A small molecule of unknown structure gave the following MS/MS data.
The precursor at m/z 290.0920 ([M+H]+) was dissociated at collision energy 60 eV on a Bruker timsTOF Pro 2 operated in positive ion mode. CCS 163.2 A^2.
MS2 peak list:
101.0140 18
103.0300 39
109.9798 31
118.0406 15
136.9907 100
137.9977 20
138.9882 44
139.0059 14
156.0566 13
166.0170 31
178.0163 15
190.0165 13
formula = C12H12ClN7
smiles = C1CC(c2nnn[nH]2)CN(c2ncc(C#N)cc2Cl)C1
